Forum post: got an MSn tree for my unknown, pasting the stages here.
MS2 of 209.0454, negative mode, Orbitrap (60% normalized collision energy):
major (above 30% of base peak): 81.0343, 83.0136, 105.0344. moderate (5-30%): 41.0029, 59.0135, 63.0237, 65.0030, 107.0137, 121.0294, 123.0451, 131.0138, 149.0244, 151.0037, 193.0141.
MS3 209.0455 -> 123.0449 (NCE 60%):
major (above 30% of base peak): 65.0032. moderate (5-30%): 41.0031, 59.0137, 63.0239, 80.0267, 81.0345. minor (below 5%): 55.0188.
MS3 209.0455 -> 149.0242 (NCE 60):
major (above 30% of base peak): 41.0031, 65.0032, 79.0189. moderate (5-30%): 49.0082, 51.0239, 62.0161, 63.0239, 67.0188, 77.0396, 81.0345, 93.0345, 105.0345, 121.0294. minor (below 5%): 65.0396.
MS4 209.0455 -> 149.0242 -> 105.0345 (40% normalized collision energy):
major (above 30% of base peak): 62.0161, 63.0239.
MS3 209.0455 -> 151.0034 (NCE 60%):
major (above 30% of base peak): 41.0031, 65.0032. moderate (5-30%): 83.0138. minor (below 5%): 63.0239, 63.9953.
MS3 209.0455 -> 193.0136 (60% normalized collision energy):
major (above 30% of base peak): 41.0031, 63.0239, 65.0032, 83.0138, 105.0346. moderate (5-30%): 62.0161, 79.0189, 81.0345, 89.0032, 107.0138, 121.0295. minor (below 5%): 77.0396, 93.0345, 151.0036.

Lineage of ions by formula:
C10H9O5- -(C3H2O3)-> C7H7O2-
C10H9O5- -(C2H4O2)-> C8H5O3- -(CO2)-> C7H5O-
C10H9O5- -(C3H6O)-> C7H3O4-
C10H9O5- -(CH4)-> C9H5O5-
Adduct: [M-H]-
Formula: C10H10O5
Class: Organic oxygen compounds > Organooxygen compounds > Carbonyl compounds
Smiles: CC(=O)c1c(O)cc(O)c(C(C)=O)c1O
Name: 2,4-Diacetylphloroglucinol
